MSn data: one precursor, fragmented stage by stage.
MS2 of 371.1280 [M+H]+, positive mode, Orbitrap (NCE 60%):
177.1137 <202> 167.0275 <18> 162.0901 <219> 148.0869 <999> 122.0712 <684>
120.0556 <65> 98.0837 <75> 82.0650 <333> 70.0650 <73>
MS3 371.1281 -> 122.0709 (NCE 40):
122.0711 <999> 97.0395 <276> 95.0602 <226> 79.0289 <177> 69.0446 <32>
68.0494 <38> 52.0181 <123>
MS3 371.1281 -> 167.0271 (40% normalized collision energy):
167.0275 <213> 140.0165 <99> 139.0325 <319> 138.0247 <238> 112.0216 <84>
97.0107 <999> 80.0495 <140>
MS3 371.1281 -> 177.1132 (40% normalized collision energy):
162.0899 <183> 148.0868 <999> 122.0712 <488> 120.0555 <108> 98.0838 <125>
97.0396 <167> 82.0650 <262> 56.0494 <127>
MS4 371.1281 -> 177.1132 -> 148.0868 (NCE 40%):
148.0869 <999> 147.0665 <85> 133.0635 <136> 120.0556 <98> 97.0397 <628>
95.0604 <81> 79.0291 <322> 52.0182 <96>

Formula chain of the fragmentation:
C17H19N6O2S+ -(C11H11N3O2S)-> C6H8N3+
C17H19N6O2S+ -(C10H12N4O)-> C7H7N2OS+
C17H19N6O2S+ -(C8H6N2O2S)-> C9H13N4+ -(CH3N)-> C8H10N3+
Deduce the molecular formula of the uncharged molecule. C17H18N6O2S. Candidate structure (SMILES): O=C(CN1CCN(c2cnccn2)CC1)Nc1nc(-c2ccco2)cs1.
